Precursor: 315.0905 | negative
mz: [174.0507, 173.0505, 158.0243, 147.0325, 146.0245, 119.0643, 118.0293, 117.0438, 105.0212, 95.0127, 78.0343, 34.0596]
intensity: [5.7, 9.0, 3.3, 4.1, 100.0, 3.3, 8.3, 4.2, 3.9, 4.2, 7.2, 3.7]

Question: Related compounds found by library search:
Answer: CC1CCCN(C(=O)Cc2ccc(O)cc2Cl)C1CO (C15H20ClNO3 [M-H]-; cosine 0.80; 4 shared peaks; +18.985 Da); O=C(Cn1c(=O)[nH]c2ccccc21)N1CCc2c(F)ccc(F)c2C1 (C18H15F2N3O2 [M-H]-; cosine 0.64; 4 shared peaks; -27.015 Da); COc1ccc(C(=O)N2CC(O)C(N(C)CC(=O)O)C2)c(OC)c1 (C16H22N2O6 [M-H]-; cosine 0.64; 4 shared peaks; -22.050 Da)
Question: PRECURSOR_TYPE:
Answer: [M-H]-
Question: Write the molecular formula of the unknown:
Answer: C17H17ClN2O2
Question: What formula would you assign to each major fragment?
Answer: 158.0243 C9H4NO2-; 146.0245 C8H4NO2-; 118.0293 C7H4NO-; 117.0438 C7H5N2-; 78.0343 C5H4N-
Question: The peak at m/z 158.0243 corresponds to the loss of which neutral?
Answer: C8H12ClN
Question: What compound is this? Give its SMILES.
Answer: O=C(Cc1ccc(O)cc1Cl)N1CCCC1c1ccncc1
Question: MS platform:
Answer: Bruker timsTOF Pro 2
Question: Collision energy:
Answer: 60 eV
Question: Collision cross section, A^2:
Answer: 195.8
